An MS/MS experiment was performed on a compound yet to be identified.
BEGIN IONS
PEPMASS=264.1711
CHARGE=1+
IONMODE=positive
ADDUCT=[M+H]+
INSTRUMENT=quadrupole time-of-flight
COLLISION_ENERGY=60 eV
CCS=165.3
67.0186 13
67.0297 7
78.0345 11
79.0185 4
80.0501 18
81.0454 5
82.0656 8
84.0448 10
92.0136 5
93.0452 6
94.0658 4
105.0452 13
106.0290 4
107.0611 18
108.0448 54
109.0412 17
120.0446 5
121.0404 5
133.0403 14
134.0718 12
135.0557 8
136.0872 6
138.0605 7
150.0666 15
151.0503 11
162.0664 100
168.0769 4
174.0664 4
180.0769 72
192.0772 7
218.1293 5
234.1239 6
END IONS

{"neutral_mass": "263.1634", "precursor_ion": "C14H22N3O2+", "fragments": "180.0769 C8H10N3O2+, 162.0664 C8H8N3O+, 151.0503 C7H7N2O2+, 150.0666 C7H8N3O+, 134.0718 C7H8N3+, 133.0403 C7H5N2O+, 107.0611 C6H7N2+, 105.0452 C6H5N2+", "formula": "C14H21N3O2", "rdbe": "6", "groups": "ester, aniline nitrogen, pyrrolidine, pyrimidine", "smiles": "CCOC(=O)c1c(C)nc(N2CCC(C)C2)nc1C"}
